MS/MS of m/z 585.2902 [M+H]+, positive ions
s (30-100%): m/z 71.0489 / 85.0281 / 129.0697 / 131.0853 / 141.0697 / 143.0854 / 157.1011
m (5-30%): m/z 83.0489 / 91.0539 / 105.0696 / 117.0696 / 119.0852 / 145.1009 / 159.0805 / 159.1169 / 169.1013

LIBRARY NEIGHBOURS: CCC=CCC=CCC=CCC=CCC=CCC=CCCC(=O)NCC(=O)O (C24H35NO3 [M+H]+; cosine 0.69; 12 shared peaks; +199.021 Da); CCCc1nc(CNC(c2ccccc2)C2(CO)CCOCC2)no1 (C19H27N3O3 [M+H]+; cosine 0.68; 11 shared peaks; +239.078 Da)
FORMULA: C29H44O12
PRECURSOR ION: C29H45O12+
FRAGMENTS: 157.1011 C12H13+; 143.0854 C11H11+; 141.0697 C11H9+; 129.0697 C10H9+; 71.0489 C4H7O+
CLASS: Lipids and lipid-like molecules > Steroids and steroid derivatives > Steroid lactones
GROUPS: lactone; alcohol; glycoside; steroid-type tetracycle
NAME: ouabain
SMILES: CC1OC(OC2CC(O)C3(CO)C4C(O)CC5(C)C(C6=CC(=O)OC6)CCC5(O)C4CCC3(O)C2)C(O)C(O)C1O
INSTRUMENT: Orbitrap ID-X
COLLISION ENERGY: NCE 60
